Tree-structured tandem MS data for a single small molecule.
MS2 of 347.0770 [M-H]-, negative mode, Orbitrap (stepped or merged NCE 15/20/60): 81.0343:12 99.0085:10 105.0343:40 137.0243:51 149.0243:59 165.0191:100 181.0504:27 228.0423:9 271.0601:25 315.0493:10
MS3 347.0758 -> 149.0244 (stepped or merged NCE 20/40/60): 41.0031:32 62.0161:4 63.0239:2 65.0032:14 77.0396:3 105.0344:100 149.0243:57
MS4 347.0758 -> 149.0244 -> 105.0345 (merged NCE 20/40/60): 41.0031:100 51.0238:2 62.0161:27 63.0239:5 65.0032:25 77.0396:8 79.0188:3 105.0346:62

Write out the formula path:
C17H15O8- -(C9H10O5)-> C8H5O3- -(CO2)-> C7H5O-
FORMULA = C17H16O8
SMILES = COC(=O)c1c(O)cc(C)cc1Oc1c(OC)cc(O)cc1C(=O)O
